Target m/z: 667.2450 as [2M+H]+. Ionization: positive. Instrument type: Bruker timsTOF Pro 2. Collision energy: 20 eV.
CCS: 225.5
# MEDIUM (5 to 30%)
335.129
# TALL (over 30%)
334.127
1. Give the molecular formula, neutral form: C15H18F3NO4
